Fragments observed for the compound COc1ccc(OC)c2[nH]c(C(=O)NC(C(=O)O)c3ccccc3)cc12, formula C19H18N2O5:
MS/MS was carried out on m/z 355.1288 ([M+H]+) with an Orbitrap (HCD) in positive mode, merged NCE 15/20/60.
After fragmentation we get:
106.0648, 23
146.0596, 3
149.0593, 21
161.0467, 8
163.0623, 3
176.0338, 5
176.0702, 38
178.0860, 3
191.0573, 15
204.0650, 100
220.0840, 3
309.1230, 3
355.1253, 6
